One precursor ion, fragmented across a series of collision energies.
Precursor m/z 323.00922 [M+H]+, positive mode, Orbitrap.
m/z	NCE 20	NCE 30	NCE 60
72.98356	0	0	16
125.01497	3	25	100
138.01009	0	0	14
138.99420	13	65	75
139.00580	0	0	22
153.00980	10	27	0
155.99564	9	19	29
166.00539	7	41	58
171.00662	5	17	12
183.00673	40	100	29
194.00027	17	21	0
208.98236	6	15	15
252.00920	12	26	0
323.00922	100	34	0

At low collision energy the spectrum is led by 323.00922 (C13H9Cl2N4O2+); at high energy, 125.01497 (C7H6Cl+) takes over.
Question: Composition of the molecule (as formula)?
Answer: C13H8Cl2N4O2
Question: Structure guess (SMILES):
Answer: O=C(Cn1nc2ccc(Cl)nn2c1=O)c1ccc(Cl)cc1
Question: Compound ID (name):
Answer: 6-chloro-2-[2-(4-chlorophenyl)-2-oxoethyl][1,2,4]triazolo[4,3-b]pyridazin-3(2H)-one
